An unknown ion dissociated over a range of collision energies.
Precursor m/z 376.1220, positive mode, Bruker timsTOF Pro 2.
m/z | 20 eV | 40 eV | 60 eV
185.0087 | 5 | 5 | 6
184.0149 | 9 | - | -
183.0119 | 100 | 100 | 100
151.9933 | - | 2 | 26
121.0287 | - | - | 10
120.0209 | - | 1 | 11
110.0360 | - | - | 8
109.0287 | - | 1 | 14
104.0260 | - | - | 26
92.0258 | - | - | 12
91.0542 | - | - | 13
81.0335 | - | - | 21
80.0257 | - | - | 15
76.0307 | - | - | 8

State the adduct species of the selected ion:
[M+H]+
Which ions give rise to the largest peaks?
183.0119 C8H7O3S+; 151.9933 C7H4O2S+; 120.0209 C7H4O2+; 104.0260 C7H4O+; 92.0258 C6H4O+; 91.0542 C7H7+; 81.0335 C5H5O+
Molecular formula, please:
C19H21NO5S
Which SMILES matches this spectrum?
CS(=O)(=O)c1ccccc1C(=O)Nc1cccc(OCC2CCCO2)c1
